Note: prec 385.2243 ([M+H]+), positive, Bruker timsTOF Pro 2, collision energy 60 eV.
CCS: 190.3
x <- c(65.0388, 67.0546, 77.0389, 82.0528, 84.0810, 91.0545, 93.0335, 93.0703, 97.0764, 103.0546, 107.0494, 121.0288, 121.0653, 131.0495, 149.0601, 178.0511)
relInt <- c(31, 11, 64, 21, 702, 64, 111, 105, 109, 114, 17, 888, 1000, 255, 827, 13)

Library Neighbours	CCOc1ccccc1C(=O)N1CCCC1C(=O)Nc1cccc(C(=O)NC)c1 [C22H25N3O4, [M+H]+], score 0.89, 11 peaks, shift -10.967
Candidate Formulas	C21H28N4O3 (+2.3 ppm), C15H30F2N4O5 (-3.7 ppm), C11H26F6N8 (-3.7 ppm), C16H28F4N4O2 (+5.7 ppm), C15H33ClN4O5 (+8.0 ppm); 59 CHNOPSFCl formulas within 10 ppm
Formula	C21H28N4O3
Fragments	149.0601 C9H9O2+, 131.0495 C9H7O+, 121.0653 C8H9O+, 121.0288 C7H5O2+, 103.0546 C8H7+, 97.0764 C5H9N2+, 93.0335 C6H5O+, 84.0810 C5H10N+
Diagnostic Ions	84.0810 = tetrahydropyridinium (piperidine type); 77.0389 = phenyl
Smiles	CCOc1ccccc1C(=O)NCC(=O)N1CCCC(n2ccnc2CC)C1
